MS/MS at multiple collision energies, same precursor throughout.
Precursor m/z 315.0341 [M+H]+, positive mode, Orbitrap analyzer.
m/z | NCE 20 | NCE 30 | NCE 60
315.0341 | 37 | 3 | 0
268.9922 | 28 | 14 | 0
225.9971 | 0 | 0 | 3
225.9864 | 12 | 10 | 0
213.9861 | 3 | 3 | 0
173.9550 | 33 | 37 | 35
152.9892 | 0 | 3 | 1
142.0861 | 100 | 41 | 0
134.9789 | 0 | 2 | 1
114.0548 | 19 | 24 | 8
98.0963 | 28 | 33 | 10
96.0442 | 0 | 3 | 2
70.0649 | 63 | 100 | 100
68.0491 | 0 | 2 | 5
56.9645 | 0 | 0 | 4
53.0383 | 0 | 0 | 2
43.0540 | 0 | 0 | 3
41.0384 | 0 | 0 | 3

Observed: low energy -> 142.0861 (C7H12NO2+) base peak; high energy -> 70.0649 (C4H8N+) base peak.
{"fragments": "268.9922 C10H10BrN2O2+; 225.9864 C9H9BrNO+; 173.9550 C5H5BrNO+; 142.0861 C7H12NO2+; 114.0548 C5H8NO2+; 98.0963 C6H12N+; 70.0649 C4H8N+", "formula": "C12H15BrN2O3", "smiles": "c1(OC2CCN(C(=O)OCC)C2)ccc(Br)cn1"}
